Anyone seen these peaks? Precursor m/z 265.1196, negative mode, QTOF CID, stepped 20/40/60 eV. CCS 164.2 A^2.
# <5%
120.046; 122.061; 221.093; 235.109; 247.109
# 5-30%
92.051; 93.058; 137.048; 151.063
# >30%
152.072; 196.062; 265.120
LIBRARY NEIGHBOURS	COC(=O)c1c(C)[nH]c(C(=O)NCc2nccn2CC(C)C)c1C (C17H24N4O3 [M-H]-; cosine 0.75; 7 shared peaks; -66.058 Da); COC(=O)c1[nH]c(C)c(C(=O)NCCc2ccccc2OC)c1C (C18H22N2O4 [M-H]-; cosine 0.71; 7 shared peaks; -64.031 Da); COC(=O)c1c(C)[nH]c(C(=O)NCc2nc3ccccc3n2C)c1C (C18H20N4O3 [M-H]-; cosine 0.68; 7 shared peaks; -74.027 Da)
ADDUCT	[M-H]-
FORMULA	C13H18N2O4
FRAGMENTS	152.072 C8H10NO2-, 151.063 C8H9NO2-, 137.048 C7H7NO2-, 93.058 C6H7N-, 92.051 C6H6N-
SMILES	c1(C)[nH]c(C(=O)N2CCOCC2)c(C)c1C(=O)OC
NAME	methyl 2,4-dimethyl-5-(morpholine-4-carbonyl)-1H-pyrrole-3-carboxylate
